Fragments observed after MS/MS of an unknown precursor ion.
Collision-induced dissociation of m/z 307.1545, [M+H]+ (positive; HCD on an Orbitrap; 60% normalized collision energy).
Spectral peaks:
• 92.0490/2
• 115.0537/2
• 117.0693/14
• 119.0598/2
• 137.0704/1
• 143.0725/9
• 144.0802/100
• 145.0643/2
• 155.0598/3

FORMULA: C18H18N4O
SMILES: c1ccc2c(CCNC(=O)c3cc(C4CC4)ncn3)c[nH]c2c1
